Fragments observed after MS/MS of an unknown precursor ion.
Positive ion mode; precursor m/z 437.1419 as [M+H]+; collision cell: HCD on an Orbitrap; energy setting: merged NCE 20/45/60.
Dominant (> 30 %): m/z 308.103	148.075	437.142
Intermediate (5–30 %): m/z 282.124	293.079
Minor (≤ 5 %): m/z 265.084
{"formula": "C23H18F2N4O3", "smiles": "COc1ccc(-n2c(C)nc3ccc(NC(=O)Nc4cc(F)ccc4F)cc3c2=O)cc1"}
